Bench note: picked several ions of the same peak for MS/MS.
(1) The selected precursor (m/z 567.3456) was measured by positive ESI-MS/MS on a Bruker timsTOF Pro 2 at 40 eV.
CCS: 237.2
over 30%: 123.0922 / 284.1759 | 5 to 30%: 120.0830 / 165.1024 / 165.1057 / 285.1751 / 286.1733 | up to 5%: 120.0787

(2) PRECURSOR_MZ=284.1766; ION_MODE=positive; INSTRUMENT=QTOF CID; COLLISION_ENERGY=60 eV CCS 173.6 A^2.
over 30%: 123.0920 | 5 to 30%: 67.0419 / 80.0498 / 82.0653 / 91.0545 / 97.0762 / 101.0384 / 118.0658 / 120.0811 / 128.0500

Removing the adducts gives 283.1692 from 567.3456 as [2M+H]+; 283.1693 from 284.1766 as [M+H]+.
Formula: C17H21N3O
Fragments: from the [2M+H]+ precursor, 284.1759 C17H22N3O+, 165.1024 C9H13N2O+, 123.0922 C7H11N2+
Name: 1-(2,3-dihydro-1H-indol-1-yl)-3-(3,5-dimethyl-1H-pyrazol-4-yl)butan-1-one
Smiles: Cc1n[nH]c(C)c1C(C)CC(=O)N1CCc2ccccc21
